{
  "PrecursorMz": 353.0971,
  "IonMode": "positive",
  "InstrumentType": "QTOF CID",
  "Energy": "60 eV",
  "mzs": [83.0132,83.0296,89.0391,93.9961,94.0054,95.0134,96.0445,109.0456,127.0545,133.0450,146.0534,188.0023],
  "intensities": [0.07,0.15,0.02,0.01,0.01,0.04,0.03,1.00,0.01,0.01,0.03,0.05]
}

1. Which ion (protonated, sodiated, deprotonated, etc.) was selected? [M+H]+
2. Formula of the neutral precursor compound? C16H17FN2O4S
3. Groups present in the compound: amide; sulfonamide; benzene ring; furan; aryl fluoride
4. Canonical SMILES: CNS(=O)(=O)c1cc(C(=O)N(Cc2cccc(F)c2)C2CC2)co1
